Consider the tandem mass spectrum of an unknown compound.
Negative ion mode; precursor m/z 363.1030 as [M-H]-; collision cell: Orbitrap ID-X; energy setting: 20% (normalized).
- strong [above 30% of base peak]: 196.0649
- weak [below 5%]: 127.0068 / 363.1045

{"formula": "C17H18ClFN4O2", "groups": "methoxy, urea, benzene ring, pyridine, piperazine, aryl fluoride, aryl chloride", "smiles": "c1(F)cc(NC(=O)N2CCN(c3ccncc3Cl)CC2)ccc1OC"}
